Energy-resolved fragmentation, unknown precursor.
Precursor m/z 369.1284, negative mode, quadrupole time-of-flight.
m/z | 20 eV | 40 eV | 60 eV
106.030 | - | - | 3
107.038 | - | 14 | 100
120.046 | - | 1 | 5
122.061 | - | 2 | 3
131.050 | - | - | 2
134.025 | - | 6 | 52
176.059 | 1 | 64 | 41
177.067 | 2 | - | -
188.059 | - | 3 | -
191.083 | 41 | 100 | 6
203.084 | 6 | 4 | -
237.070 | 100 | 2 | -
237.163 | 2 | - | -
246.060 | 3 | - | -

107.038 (C6H5NO-) becomes the base peak at high energy, while 237.070 (C11H13N2O2S-) holds that role at low energy.
Adduct	[M-H]-
Fragments	237.070 C11H13N2O2S-; 191.083 C10H11N2O2-; 176.059 C9H8N2O2-; 134.025 C7H4NO2-; 107.038 C6H5NO-
Formula	C20H22N2O3S
Smiles	COc1ccc(NC(=O)C2CSCN2C(=O)Cc2cccc(C)c2)cc1
Name	N-(4-methoxyphenyl)-3-[2-(3-methylphenyl)acetyl]-1,3-thiazolidine-4-carboxamide
